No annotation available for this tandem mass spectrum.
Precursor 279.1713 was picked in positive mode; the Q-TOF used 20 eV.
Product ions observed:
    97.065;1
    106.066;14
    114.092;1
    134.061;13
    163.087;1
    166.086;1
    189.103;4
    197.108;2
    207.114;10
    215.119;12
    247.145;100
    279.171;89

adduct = [M+H]+
formula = C15H22N2O3
smiles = COCC1CC(OC)CN1C(=O)c1cc(CC)ccn1
